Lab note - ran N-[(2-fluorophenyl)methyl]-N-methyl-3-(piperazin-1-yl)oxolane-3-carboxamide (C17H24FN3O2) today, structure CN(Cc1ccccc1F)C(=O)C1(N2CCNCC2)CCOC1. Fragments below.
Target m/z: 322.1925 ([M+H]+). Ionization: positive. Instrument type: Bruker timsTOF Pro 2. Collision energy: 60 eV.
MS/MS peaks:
84.0685 100 C4H8N2+
99.0923 94 C5H11N2+
155.1186 90 C8H15N2O+
127.0873 62 C6H11N2O+
83.0609 31 C4H7N2+
84.0446 13 C4H6NO+
109.0453 9 C7H6F+
98.0600 8 C5H8NO+
